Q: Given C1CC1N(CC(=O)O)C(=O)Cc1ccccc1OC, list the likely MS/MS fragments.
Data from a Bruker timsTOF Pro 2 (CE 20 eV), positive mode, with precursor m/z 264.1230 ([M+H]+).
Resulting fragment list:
- above 30% of base peak: 121.0655 / 116.0712
- 5-30%: 91.0542 / 70.0652
- below 5%: 264.1232 / 93.0709
CCS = 155.6
